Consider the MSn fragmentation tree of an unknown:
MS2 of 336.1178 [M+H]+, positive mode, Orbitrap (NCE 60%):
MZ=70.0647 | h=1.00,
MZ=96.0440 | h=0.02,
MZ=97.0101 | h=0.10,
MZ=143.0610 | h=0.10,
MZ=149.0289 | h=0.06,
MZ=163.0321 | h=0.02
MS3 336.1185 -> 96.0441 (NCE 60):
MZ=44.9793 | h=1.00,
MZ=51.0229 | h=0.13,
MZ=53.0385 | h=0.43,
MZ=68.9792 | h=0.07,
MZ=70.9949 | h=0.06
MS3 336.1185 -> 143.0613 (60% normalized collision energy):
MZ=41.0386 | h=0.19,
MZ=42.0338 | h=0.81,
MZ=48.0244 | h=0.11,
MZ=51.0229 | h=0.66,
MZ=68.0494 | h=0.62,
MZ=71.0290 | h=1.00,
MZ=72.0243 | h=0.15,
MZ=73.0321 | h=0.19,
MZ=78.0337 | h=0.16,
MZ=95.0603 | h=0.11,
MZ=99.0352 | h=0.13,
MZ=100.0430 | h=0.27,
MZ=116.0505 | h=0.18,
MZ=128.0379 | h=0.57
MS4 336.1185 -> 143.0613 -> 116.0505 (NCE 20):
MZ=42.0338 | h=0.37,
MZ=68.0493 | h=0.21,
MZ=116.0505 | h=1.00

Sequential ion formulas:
C16H19FN3O2S+ -(C11H13FN2OS)-> C5H6NO+
C16H19FN3O2S+ -(C10H11NOS)-> C6H8FN2O+ -(CHN)-> C5H7FNO+
FORMULA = C16H18FN3O2S
SMILES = CCc1ncnc(OC2CCN(C(=O)Cc3ccsc3)C2)c1F
